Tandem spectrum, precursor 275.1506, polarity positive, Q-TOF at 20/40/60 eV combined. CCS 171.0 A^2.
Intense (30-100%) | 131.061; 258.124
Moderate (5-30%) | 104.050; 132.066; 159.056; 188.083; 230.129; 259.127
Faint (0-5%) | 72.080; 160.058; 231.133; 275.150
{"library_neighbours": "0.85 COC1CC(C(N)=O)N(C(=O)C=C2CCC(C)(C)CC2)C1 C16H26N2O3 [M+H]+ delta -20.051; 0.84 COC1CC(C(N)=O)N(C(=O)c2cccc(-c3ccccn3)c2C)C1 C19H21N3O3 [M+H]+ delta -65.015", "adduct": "[M+H]+", "neutral_mass": "274.1430", "formula": "C14H18N4O2", "fragments": "258.124 C14H16N3O2+, 230.129 C13H16N3O+, 188.083 C10H10N3O+, 159.056 C9H7N2O+, 131.061 C8H7N2+, 72.080 C4H10N+", "smiles": "CC(C)(CNC(=O)Cc1c[nH]c2ncccc12)C(N)=O"}
